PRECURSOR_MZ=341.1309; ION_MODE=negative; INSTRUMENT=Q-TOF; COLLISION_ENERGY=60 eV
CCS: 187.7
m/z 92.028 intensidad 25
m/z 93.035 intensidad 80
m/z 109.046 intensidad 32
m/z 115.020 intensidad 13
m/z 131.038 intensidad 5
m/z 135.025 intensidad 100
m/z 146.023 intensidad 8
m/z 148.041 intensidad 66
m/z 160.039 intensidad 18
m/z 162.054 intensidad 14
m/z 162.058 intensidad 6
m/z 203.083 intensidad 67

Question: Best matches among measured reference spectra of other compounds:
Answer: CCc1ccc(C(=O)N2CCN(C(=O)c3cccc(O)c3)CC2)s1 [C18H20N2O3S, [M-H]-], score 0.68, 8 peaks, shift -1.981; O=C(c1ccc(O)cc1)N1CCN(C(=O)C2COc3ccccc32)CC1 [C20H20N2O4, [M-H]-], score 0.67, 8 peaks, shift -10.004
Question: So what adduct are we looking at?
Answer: [M-H]-
Question: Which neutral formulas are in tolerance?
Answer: C19H19FN2O3 (+0.6 ppm), C19H22N2O2S (-5.9 ppm), C13H24ClFN2O5 (+7.0 ppm), C9H23ClN8O2S (+8.3 ppm), C15H15FN8O (+8.5 ppm); 65 CHNOPSFCl formulas within 10 ppm
Question: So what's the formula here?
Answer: C19H19FN2O3
Question: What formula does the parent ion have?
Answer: C19H18FN2O3-
Question: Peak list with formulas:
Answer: 203.083 C11H11N2O2-; 135.025 C8H4FO-; 109.046 C7H6F-
Question: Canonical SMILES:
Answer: O=C(Cc1ccccc1F)N1CCN(C(=O)c2cccc(O)c2)CC1
